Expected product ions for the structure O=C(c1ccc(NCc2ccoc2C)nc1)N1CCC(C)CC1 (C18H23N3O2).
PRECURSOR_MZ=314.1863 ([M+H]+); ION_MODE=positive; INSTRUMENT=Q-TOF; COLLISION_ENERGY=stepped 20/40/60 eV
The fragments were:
[78.0339: 4, 82.0285: 2, 95.0495: 73, 98.0967: 13, 106.0291: 5, 121.0401: 7, 123.0556: 10, 135.0554: 17, 220.1448: 27, 232.1452: 100, 296.1755: 3, 314.1871: 44]
CCS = 182.7
